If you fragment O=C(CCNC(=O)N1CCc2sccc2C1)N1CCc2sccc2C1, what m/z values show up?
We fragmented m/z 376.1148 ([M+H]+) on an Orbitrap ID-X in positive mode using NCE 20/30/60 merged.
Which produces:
376.1142 26 C18H22N3O2S2+
237.0692 999 C11H13N2O2S+
195.0585 56 C9H11N2OS+
194.0633 89 C10H12NOS+
166.0321 494 C8H8NOS+
164.0528 69 C9H10NS+
148.0214 45 C8H6NS+
140.0527 824 C7H10NS+
138.0371 27 C7H8NS+
123.0261 498 C7H7S+
111.0261 344 C6H7S+
97.0105 31 C5H5S+
